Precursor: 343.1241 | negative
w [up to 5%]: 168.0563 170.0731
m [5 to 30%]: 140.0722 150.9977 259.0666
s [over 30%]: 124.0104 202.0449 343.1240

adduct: [M-H]-
formula: C17H20N4O2S
smiles: c1ccnc(Sc2cc(NC(=O)CNC(=O)C(C)CC)ccn2)c1
instrument: Bruker timsTOF Pro 2
collision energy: 20/40/60 eV combined
ccs: 192.9
